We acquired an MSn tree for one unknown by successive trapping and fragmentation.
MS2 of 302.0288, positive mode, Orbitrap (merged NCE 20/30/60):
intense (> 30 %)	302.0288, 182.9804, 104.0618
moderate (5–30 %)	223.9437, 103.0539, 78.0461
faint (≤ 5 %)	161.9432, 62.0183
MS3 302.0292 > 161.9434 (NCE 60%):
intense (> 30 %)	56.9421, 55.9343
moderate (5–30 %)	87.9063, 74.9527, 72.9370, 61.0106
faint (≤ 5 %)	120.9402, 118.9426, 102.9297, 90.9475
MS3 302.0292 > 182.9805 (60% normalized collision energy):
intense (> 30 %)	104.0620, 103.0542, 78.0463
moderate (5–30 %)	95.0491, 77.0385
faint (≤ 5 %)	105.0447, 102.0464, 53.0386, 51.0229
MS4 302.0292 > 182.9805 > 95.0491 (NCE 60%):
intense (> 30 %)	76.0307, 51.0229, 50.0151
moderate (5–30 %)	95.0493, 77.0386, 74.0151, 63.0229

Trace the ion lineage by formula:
C14H13BrN3+ -(C6H5N3)-> C8H8Br+
ADDUCT	[M+H]+
FORMULA	C14H12BrN3
SMILES	N#Cc1cccnc1NCCc1ccc(Br)cc1
